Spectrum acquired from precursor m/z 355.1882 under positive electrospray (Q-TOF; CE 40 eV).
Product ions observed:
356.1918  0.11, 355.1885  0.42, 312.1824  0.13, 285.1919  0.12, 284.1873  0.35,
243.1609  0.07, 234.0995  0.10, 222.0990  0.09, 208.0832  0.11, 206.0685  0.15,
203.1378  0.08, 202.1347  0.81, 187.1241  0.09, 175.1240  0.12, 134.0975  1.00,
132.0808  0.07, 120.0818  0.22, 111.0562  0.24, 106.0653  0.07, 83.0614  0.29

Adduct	[M+H]+
Neutral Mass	354.1804
Formula	C18H22N6O2
Rdbe	11
Name	3,7-dimethyl-8-[4-(6-methylpyridin-3-yl)piperidin-1-yl]-2,3,6,7-tetrahydro-1H-purine-2,6-dione
Smiles	c1(C2CCN(c3nc4c(c(=O)[nH]c(=O)n4C)n3C)CC2)ccc(C)nc1
